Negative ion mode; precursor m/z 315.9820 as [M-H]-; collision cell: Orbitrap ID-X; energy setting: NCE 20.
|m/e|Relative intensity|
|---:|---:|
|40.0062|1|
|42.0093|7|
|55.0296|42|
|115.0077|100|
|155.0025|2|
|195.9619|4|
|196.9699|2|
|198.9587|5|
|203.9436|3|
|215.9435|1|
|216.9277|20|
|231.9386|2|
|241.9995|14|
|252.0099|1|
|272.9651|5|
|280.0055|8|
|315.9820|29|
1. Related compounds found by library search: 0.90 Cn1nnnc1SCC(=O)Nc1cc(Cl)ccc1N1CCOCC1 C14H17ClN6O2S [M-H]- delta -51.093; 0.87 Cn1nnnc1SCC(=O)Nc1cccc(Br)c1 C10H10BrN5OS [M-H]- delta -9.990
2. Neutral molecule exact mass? 316.9905
3. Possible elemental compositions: C14H5F2N3S2 (-0.1 ppm), C10H6Cl2FN5O2 (+3.2 ppm), C10H9Cl2N5OS (-3.8 ppm), C6H11Cl2F2NO7 (+3.8 ppm); 35 CHNOPSFCl formulas within 5 ppm
4. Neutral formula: C10H9Cl2N5OS
5. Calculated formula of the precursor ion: C10H8Cl2N5OS-
6. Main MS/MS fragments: 280.0055 C10H7ClN5OS-, 216.9277 C8H3Cl2OS-, 203.9436 C7H4Cl2NS-, 195.9619 C8H3ClNOS-, 115.0077 C2H3N4S-
7. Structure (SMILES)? Cn1nnnc1SCC(=O)Nc1ccc(Cl)cc1Cl
